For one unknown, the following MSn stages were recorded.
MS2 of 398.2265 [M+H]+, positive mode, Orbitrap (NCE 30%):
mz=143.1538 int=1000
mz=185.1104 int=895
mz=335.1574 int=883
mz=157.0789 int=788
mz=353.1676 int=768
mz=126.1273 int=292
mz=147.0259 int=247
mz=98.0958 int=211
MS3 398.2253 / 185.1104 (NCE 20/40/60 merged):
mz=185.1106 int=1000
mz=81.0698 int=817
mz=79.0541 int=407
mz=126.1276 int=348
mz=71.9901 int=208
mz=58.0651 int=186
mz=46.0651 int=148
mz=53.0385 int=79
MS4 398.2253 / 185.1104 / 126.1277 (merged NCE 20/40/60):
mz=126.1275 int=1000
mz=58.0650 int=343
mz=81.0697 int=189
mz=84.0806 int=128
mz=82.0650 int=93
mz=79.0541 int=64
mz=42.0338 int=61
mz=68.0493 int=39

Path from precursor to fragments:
C23H32N3OS+, minus C14H15NO gives C9H17N2S+, minus CHNS gives C8H16N+
Q: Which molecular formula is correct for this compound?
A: C23H31N3OS
Q: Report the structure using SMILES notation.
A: CN(C)C1CCCCC1NC(=S)NC(c1ccccc1)C(O)c1ccccc1
